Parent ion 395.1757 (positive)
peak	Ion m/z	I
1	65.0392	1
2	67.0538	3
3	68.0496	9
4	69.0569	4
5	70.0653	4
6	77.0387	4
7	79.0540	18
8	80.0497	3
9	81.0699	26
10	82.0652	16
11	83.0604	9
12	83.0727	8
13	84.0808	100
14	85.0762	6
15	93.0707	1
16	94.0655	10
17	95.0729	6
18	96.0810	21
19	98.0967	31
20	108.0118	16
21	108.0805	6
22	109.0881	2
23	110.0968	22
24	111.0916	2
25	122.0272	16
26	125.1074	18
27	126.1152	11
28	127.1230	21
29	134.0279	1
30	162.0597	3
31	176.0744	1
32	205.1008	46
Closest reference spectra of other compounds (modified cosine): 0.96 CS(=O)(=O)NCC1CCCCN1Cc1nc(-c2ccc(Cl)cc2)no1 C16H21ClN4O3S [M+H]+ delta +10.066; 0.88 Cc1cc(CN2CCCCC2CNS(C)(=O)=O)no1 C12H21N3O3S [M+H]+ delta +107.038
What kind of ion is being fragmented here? [M+H]+
Based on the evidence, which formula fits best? C18H26N4O4S
Main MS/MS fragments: 205.1008 C8H17N2O2S+, 98.0967 C6H12N+, 84.0808 C5H10N+
What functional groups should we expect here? tertiary amine, sulfonamide, benzene ring, piperidine
What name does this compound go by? N-[(1-{[3-(2-ethoxyphenyl)-1,2,4-oxadiazol-5-yl]methyl}piperidin-2-yl)methyl]methanesulfonamide
Which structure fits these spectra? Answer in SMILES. C1CCCC(CNS(C)(=O)=O)N1Cc1nc(-c2ccccc2OCC)no1
Which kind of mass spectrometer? Bruker timsTOF Pro 2
Energy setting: 60 eV
Collision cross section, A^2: 189.9
